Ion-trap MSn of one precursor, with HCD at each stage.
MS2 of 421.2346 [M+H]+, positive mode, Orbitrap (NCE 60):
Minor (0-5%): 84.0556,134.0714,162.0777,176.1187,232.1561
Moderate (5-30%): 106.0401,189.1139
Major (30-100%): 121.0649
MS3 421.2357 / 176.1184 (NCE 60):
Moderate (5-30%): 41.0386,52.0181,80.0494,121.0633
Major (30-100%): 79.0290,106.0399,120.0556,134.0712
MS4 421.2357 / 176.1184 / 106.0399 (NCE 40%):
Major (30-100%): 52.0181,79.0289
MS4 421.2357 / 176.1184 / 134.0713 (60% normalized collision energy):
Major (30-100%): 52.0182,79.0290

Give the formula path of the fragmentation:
C23H29N6O2+, minus C13H15N3O2 gives C10H14N3+, minus C5H10 gives C5H4N3+
C23H29N6O2+, minus C13H15N3O2 gives C10H14N3+, minus C3H6 gives C7H8N3+
Question: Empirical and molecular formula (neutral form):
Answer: C23H28N6O2
Question: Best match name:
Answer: 3-(4-METHOXYPHENYL)-N-{1-[5-(4-METHYLPIPERIDIN-1-YL)PYRIMIDIN-4-YL]-1H-PYRAZOL-4-YL}PROPANAMIDE
Question: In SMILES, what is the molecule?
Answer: COc1ccc(CCC(=O)Nc2cnn(-c3ncncc3N3CCC(C)CC3)c2)cc1
